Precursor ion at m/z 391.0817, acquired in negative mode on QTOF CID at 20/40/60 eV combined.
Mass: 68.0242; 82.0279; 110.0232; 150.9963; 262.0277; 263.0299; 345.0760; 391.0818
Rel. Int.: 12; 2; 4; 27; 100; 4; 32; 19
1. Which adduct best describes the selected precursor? [M+HCOO]-
2. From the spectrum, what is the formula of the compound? C16H15ClN4O3
3. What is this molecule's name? 1-(5-chloro-1-benzofuran-2-carbonyl)-3-[(1H-1,2,3-triazol-1-yl)methyl]pyrrolidin-3-ol
4. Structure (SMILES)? O=C(c1cc2cc(Cl)ccc2o1)N1CCC(O)(Cn2ccnn2)C1
